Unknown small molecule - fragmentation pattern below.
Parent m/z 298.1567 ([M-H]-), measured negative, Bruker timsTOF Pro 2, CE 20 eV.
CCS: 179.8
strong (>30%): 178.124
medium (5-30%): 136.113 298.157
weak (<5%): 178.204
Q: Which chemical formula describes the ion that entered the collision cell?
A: C17H20N3O2-
Q: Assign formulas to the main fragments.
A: 178.124 C11H16NO-; 136.113 C9H14N-
Q: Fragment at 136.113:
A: C9H14N-
Q: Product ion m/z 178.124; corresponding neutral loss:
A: C6H4N2O
Q: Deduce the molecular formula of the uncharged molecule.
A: C17H21N3O2
Q: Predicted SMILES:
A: Cc1ccc(C2CC(C)CCN2C(=O)Nc2ccncc2)o1
